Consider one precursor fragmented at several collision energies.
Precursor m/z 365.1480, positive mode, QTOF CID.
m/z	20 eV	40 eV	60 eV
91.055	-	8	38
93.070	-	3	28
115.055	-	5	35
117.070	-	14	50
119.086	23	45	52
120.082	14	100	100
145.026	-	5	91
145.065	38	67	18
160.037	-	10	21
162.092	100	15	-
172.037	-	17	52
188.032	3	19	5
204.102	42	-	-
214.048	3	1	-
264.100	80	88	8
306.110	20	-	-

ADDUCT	[M+H]+
FRAGMENTS	306.110 C17H15F3NO+, 264.100 C15H13F3N+, 204.102 C12H14NO2+, 188.032 C8H5F3NO+, 172.037 C8H5F3N+, 162.092 C10H12NO+, 160.037 C7H5F3N+, 145.065 C10H9O+
FORMULA	C19H19F3N2O2
SMILES	CC(=O)NC(CC(=O)Nc1ccc(C(F)(F)F)cc1)c1ccc(C)cc1
